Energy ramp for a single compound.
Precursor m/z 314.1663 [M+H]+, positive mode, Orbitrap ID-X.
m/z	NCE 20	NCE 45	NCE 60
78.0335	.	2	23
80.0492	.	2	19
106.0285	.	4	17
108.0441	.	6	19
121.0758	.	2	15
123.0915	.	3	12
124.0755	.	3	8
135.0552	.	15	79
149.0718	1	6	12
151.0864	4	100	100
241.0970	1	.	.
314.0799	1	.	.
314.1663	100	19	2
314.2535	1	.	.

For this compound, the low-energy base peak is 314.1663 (C18H21FN3O+) and the high-energy base peak is 151.0864 (C8H11N2O+).
1. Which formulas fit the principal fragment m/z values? 151.0864 C8H11N2O+, 135.0552 C7H7N2O+, 123.0915 C7H11N2+, 121.0758 C7H9N2+, 108.0441 C6H6NO+, 106.0285 C6H4NO+, 80.0492 C5H6N+, 78.0335 C5H4N+
2. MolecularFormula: C18H20FN3O
3. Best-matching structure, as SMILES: CN(C)c1ccc(C(=O)N2CCC(c3ccccc3F)C2)cn1
